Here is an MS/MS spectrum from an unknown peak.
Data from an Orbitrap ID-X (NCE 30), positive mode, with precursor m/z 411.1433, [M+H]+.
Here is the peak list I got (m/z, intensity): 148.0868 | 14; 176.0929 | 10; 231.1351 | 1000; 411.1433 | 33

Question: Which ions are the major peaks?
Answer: 231.1351 C11H15N6+
Question: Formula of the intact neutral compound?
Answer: C19H19ClN8O
Question: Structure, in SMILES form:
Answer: c1(C)nc2cncc(N3CCN(Cc4nc5ccc(Cl)cc5c(=O)[nH]4)CC3)n2n1
